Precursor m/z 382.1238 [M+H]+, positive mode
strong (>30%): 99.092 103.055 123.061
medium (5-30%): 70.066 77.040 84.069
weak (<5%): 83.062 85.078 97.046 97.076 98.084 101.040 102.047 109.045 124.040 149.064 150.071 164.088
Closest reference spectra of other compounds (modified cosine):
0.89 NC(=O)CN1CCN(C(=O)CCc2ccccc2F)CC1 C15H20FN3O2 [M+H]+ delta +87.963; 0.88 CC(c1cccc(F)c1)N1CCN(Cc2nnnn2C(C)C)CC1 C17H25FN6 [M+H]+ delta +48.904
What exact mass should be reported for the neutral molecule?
381.1159
What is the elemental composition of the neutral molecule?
C17H20FN3O4S
Marker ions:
109.045 = fluorobenzyl
Functional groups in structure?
amide, tertiary amine, sulfonamide, benzene ring, piperazine, furan, aryl fluoride
Putative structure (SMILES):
c1ccc(F)c(CCN2CCN(S(=O)(=O)c3ccc(C(N)=O)o3)CC2)c1
Instrument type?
Bruker timsTOF Pro 2
Which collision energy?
60 eV
Collision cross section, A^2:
182.3
